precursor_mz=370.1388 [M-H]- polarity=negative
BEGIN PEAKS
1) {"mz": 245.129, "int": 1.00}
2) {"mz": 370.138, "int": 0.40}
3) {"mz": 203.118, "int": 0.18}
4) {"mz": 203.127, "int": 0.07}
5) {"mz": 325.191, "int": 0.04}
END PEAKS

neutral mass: 371.1457
candidate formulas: C17H20F3N3O3 (+1.1 ppm), C22H23ClFNO (+2.3 ppm), C15H28ClFNO4P (+8.7 ppm); 82 CHNOPSFCl formulas within 10 ppm
formula: C17H20F3N3O3
rdbe: 8
smiles: O=C(CC(=O)N1CCC(NC(=O)c2ccccc2)CC1)NCC(F)(F)F
instrument: Bruker timsTOF Pro 2
collision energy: 20 eV
ccs: 205.6
